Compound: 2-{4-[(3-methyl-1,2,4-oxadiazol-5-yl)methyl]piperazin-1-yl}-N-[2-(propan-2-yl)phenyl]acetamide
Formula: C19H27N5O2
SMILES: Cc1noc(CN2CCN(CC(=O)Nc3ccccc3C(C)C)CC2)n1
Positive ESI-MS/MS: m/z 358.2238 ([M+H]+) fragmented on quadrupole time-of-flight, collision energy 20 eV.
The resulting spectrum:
+++ over 30% | 195.125 [C9H15N4O+] 274.192 [C16H24N3O+] 358.225 [C19H28N5O2+]
++ 5 to 30% | 111.092 [C6H11N2+]
+ up to 5% | 98.084 [C5H10N2+] 99.092 [C5H11N2+]
